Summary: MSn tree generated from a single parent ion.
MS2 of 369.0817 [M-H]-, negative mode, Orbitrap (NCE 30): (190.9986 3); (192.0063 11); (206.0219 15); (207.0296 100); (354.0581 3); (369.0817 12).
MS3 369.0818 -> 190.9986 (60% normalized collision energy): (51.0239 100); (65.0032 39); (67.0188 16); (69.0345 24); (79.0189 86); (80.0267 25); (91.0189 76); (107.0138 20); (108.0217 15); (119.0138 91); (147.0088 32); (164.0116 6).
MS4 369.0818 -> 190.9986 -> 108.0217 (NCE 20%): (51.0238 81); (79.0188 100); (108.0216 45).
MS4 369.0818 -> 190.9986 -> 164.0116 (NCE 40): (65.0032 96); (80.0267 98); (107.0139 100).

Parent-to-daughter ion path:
C16H17O10- -(C7H14O5)-> C9H3O5-
Q: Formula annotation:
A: C16H18O10
Q: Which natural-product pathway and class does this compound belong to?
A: Shikimates and Phenylpropanoids > Coumarins > Simple coumarins
Q: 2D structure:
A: C1(O)C(CO)OC(Oc2c(O)c(OC)cc3ccc(=O)oc23)C(O)C1O
Q: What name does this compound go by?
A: Fraxin
